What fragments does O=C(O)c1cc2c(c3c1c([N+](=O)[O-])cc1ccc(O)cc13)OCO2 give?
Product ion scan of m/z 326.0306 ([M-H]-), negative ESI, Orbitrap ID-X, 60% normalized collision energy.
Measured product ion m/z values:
206.0363 ... 1.00 "C14H6O2-"
236.0469 ... 0.16 "C15H8O3-"
207.0442 ... 0.14 "C14H7O2-"
208.0520 ... 0.07 "C14H8O2-"
180.0572 ... 0.06
235.0392 ... 0.05 "C15H7O3-"
178.0415 ... 0.05
